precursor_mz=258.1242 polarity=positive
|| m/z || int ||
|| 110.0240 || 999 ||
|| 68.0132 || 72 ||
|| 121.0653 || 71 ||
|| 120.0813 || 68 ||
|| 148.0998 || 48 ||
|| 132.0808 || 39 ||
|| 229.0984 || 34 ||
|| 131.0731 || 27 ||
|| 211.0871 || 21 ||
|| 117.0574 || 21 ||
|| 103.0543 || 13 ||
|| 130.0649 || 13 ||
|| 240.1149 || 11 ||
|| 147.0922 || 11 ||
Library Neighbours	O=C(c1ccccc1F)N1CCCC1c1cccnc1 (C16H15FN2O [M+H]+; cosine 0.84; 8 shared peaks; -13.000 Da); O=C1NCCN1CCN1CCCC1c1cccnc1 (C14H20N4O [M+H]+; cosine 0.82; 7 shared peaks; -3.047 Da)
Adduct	[M+H]+
Neutral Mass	257.1164
Formula	C14H15N3O2
Precursor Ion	C14H16N3O2+
Smiles	Cc1ocnc1C(=O)Nc1ccc2c(c1)CNCC2
Name	5-methyl-N-(1,2,3,4-tetrahydroisoquinolin-7-yl)-1,3-oxazole-4-carboxamide
Instrument	Bruker timsTOF Pro 2
Collision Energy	40 eV
Ccs	169.8
